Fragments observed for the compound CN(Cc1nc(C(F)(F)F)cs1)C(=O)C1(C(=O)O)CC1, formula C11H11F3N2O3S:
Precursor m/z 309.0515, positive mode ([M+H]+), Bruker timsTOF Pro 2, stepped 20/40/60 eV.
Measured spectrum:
(95.013,12) = C5H3O2+;(96.006,3);(97.029,7) = C5H5O2+;(106.977,2);(113.024,31) = C5H5O3+;(122.021,11)
(125.975,3);(133.987,14) = C4H2F2NS+;(153.994,22);(165.994,98);(197.036,25);(223.015,11) = C7H6F3N2OS+
(247.999,19) = C9H5F3NO2S+;(291.042,100) = C11H10F3N2O2S+;(309.053,14) = C11H12F3N2O3S+
